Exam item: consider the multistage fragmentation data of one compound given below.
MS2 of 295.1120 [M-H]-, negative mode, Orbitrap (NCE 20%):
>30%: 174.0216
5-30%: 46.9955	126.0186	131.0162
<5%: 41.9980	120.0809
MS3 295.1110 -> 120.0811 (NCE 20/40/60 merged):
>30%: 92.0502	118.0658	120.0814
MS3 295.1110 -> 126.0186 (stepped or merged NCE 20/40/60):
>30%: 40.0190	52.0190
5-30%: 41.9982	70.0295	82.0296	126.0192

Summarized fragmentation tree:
C14H19N2O3S- -(C6H9NO3S)-> C8H10N-
formula: C14H20N2O3S
smiles: CCN(C(=O)NC(CCSC)C(=O)O)c1ccccc1
